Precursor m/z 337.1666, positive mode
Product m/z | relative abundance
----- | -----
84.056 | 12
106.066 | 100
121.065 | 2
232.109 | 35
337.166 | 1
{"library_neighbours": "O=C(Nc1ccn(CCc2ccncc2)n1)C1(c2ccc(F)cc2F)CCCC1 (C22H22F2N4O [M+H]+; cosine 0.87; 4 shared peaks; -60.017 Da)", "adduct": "[M+H]+", "candidate_formulas": "C19H20N4O2 (+2.1 ppm), C11H21F5N4O2 (+2.5 ppm), C11H25ClN8S (-5.4 ppm), C16H26F2O3S (+6.7 ppm), C17H30Cl2O2 (-8.8 ppm); 44 CHNOPSFCl formulas within 10 ppm", "formula": "C19H20N4O2", "smiles": "COc1ccccc1CC(=O)Nc1ccn(CCc2ccncc2)n1", "instrument": "Bruker timsTOF Pro 2", "collision_energy": "20 eV", "ccs": "169.0"}
